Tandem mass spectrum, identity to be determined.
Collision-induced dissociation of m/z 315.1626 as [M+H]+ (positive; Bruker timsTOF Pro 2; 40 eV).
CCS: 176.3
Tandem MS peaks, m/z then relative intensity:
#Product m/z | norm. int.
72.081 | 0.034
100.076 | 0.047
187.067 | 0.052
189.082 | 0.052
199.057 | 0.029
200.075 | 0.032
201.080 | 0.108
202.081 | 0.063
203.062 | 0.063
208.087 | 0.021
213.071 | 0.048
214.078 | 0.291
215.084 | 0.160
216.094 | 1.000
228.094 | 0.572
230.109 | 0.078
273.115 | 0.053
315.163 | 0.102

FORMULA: C17H19FN4O
SMILES: Cc1cc(F)cc2c(N(C)CC(=O)NC(C)C)c(C#N)cnc12
